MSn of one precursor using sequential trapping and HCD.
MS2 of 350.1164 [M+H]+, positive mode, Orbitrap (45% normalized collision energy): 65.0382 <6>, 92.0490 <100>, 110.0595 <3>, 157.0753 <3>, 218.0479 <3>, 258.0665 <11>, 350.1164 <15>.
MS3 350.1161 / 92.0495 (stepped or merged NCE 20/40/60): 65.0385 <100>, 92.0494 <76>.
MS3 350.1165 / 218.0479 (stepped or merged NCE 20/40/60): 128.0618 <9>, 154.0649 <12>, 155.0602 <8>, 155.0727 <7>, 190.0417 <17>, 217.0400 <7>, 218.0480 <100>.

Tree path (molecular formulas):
C19H17ClN5+, minus C13H11ClN4 gives C6H6N+
Formula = C19H16ClN5
Smiles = Cc1cc(NCc2cccnc2)n2ncc(-c3ccc(Cl)cc3)c2n1
Name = 3-(4-chlorophenyl)-5-methyl-N-(pyridin-3-ylmethyl)pyrazolo[1,5-a]pyrimidin-7-amine
